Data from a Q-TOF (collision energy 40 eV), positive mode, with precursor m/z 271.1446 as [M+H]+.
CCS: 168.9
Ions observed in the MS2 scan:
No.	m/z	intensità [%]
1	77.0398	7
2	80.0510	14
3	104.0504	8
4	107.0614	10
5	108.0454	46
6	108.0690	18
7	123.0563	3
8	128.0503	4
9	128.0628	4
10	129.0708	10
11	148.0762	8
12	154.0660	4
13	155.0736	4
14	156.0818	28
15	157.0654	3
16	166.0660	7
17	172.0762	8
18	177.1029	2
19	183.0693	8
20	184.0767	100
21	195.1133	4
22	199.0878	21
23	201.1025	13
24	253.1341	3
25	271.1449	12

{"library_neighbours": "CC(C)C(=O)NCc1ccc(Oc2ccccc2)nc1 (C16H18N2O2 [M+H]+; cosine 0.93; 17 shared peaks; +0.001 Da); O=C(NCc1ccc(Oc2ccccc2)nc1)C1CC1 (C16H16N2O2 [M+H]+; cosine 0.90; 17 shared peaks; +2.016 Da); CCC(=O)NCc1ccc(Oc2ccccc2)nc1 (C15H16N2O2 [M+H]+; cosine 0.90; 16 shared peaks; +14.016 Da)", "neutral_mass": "270.1368", "formula": "C16H18N2O2", "smiles": "c1(CNC(=O)CCC)ccc(Oc2ccccc2)nc1"}
